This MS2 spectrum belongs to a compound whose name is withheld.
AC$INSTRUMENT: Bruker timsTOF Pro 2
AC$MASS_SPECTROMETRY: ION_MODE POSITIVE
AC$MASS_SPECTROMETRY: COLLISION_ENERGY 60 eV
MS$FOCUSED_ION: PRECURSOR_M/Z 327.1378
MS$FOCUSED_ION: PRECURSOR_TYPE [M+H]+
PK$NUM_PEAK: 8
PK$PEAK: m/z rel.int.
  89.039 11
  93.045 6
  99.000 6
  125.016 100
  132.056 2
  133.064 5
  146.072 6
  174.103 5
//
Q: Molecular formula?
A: C18H19ClN4
Q: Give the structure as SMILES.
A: c1cccn2c(C3CCCN(Cc4cccc(Cl)c4)C3)nnc12
